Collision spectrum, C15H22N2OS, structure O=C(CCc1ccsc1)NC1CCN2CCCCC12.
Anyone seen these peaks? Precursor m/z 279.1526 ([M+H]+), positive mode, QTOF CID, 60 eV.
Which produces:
# M/Z, INTENSITY, annotation
97.0113, 1.00, C5H5S+
96.0812, 0.82, C6H10N+
124.1127, 0.42, C8H14N+
111.0268, 0.20, C6H7S+
122.0968, 0.18, C8H12N+
94.0655, 0.10, C6H8N+
80.0498, 0.09, C5H6N+
82.0658, 0.08, C5H8N+
77.0389, 0.08, C6H5+
83.0738, 0.06, C5H9N+
81.0579, 0.04, C5H7N+
108.0811, 0.04, C7H10N+
79.0545, 0.03, C6H7+
109.0893, 0.03, C7H11N+
CCS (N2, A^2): 162.0
